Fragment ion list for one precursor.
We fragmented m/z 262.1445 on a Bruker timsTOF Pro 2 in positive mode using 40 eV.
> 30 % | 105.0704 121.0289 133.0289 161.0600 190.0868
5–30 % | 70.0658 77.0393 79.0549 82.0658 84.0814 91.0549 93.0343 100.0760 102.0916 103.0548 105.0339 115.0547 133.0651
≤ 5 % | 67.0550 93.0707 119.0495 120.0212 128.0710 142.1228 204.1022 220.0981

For [M+H]+ the neutral molecule weighs 262.1445 - 1.0073 = 261.1372.
My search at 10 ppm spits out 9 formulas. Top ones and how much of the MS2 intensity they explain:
C15H19NO3 +2.8 ppm, 94%
C10H20ClN5O +6.1 ppm, 57%
C9H20N5O2P +6.7 ppm, 56%
C8H16FN7O2 +8.7 ppm, 57%
Formula C15H19NO3 matches the most product ion signal (+2.8 ppm, 7 rings plus double bonds).
Can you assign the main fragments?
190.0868 C11H12NO2+, loss of C4H8O
161.0600 C10H9O2+, loss of C5H11NO
133.0289 C8H5O2+, loss of C7H15NO
121.0289 C7H5O2+, loss of C8H15NO
105.0704 C8H9+, loss of C7H11NO3
Answer: {1-[2-(prop-2-en-1-yloxy)benzoyl]pyrrolidin-3-yl}methanol; C15H19NO3; C=CCOc1ccccc1C(=O)N1CCC(CO)C1
